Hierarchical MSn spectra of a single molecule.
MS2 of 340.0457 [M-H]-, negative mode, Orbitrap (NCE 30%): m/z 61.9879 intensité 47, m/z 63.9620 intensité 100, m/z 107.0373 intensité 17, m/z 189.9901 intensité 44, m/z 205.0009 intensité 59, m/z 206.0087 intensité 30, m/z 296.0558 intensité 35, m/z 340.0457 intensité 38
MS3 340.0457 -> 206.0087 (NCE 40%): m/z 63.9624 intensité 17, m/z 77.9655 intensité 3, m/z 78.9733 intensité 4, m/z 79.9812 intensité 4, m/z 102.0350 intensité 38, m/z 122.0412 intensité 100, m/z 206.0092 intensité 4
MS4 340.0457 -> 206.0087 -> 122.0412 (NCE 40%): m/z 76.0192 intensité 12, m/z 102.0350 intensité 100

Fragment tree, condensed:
C15H12F2NO4S- -(C8H6O2)-> C7H6F2NO2S-
Elemental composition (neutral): C15H13F2NO4S. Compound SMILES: O=C(O)c1cccc(CNS(=O)(=O)c2ccc(C(F)F)cc2)c1.
